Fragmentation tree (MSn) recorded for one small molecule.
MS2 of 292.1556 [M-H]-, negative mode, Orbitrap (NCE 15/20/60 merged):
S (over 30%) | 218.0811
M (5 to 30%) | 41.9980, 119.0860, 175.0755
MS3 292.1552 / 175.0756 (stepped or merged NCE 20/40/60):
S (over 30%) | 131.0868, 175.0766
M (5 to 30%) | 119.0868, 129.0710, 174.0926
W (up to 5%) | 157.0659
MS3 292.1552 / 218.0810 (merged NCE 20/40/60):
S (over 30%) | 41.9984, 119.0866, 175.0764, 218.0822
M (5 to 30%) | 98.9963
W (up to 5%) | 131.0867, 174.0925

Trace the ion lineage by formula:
C16H22NO4-, minus C5H11NO2 gives C11H11O2-
C16H22NO4-, minus C4H10O gives C12H12NO3-
1. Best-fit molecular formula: C16H23NO4
2. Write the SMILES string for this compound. Cc1cccc(C)c1CC(NC(=O)OC(C)(C)C)C(=O)O
